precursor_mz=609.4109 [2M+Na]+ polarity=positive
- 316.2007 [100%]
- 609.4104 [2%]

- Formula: C16H27N3O2
- Major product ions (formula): 316.2007 C16H27N3NaO2+
- Instrument: Bruker timsTOF Pro 2
- Which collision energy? 20 eV
- Collision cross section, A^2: 258.8
